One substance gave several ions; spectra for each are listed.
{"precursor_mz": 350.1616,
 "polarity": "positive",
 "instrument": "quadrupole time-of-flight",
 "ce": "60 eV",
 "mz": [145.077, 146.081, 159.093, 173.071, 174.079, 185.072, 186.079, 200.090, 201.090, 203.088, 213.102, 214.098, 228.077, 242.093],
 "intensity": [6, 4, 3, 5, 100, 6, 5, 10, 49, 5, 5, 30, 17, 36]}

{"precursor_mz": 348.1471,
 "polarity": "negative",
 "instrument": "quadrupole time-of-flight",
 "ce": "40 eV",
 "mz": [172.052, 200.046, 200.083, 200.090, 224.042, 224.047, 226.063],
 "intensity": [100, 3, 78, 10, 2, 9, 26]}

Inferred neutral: 349.1543 from 350.1616 as [M+H]+, 349.1544 from 348.1471 as [M-H]-
1. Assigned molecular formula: C19H19N5O2
2. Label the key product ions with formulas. from the [M-H]- precursor, 226.063 C12H8N3O2-; 200.083 C11H10N3O-; 172.052 C9H6N3O-
3. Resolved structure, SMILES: C#CCCC1(CCC(=O)Nc2ccc3nc4n(c(=O)c3c2)CCC4)N=N1
